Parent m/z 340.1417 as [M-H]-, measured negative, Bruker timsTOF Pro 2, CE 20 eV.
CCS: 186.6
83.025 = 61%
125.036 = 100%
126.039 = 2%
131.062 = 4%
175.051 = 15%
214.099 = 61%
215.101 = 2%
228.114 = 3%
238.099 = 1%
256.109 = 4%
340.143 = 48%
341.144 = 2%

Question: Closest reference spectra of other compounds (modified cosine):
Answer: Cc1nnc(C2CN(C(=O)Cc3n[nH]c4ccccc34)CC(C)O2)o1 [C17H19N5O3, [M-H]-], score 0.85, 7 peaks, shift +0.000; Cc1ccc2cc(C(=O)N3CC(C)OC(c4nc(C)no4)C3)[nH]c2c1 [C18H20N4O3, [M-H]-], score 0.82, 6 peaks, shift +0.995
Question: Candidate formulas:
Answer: C17H19N5O3 (+0.5 ppm), C12H20ClN9O (+3.1 ppm), C16H23NO7 (+4.5 ppm), C17H22ClF2N3 (+5.7 ppm), C14H23N5O3S (-9.3 ppm); 43 CHNOPSFCl formulas within 10 ppm
Question: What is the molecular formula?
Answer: C17H19N5O3
Question: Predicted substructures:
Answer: amide, benzene ring, morpholine, pyrazole
Question: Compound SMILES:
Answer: O1C(C)CN(C(=O)c2cc(C)cc3c[nH]nc23)CC1c1nnc(C)o1
Question: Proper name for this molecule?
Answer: 5-methyl-7-[(2R,6R)-2-methyl-6-(5-methyl-1,3,4-oxadiazol-2-yl)morpholine-4-carbonyl]-2H-indazole
